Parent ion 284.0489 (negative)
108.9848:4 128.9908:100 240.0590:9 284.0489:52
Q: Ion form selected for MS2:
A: [M-H]-
Q: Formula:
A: C13H13ClFNO3
Q: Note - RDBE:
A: 7
Q: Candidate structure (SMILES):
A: O=C(O)C1CCCN(C(=O)c2c(F)cccc2Cl)C1
Q: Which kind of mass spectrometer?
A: Orbitrap ID-X, MSn scans merged into one pseudo-MS2
Q: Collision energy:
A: stepped or merged NCE 20/30/40/60
